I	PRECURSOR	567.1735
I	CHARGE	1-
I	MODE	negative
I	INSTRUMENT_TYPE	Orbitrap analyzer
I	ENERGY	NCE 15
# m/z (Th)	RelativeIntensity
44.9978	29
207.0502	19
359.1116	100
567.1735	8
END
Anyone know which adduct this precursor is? [M+HCOO]-
Candidate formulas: C14H33Cl2N10O5P (+0.6 ppm), C25H30ClF2N4O2P (-1.9 ppm), C25H30O12 (+3.0 ppm), C27H27FN4O4S (+3.0 ppm), C20H37Cl2FN2O6S (+3.7 ppm); 235 CHNOPSFCl formulas within 5 ppm
Neutral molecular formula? C25H30O12
Suggested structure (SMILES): COC(=O)c1c(C)cc(OC(=O)c2c(C)cc(OC)cc2OC)cc1OC1OC(CO)C(O)C(O)C1O
